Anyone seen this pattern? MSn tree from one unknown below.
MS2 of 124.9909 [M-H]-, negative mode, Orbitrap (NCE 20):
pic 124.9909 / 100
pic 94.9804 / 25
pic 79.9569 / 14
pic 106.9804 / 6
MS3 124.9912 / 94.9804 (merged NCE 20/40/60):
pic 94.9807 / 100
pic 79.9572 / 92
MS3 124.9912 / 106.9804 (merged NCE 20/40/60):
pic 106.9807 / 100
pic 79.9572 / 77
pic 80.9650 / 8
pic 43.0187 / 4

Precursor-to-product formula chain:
C2H5O4S-, minus CH2O gives CH3O3S-
C2H5O4S-, minus H2O gives C2H3O3S-
Neutral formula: C2H6O4S
Which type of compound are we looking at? Organosulfonic acids and derivatives
So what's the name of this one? Isethionic acid
Elucidated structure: O=S(=O)(O)CCO
